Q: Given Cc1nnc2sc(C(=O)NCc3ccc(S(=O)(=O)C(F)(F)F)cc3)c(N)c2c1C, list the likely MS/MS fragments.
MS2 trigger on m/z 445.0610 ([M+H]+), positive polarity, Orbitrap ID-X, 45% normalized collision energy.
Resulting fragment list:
<peaks>
312.105,0.11 = C16H16N4OS+
284.110,0.05
221.050,0.03 = C9H9N4OS+
207.047,0.36
206.039,0.64 = C9H8N3OS+
194.039,0.16 = C8H8N3OS+
193.055,0.10
180.059,0.20 = C8H10N3S+
179.051,1.00
178.044,0.17
177.036,0.03
134.071,0.04
</peaks>
